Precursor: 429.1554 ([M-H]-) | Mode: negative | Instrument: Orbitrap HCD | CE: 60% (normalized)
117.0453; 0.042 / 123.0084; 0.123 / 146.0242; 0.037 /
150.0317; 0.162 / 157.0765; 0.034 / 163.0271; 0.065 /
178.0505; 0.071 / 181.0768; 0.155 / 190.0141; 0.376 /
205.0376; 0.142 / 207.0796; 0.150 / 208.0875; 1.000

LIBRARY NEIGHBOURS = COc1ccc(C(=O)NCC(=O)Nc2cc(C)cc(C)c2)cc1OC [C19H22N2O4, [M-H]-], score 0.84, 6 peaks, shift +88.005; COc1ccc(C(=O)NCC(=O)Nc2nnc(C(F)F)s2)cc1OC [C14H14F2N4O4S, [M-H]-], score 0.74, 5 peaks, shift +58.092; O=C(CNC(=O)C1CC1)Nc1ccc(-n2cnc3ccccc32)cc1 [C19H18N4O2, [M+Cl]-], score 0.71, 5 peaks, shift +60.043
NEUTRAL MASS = 430.1641
FORMULA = C24H22N4O4
GROUPS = amide; methoxy; benzene ring; imidazole
SMILES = COc1ccc(C(=O)NCC(=O)Nc2ccc(-n3cnc4ccccc43)cc2)cc1OC
